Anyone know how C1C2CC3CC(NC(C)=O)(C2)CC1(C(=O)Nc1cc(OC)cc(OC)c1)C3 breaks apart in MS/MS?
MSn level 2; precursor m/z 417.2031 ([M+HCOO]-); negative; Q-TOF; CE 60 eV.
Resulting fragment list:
164.035(100) (C8H6NO3-), 149.012(32), 371.199(19) (C21H27N2O4-)
CCS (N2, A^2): 203.4
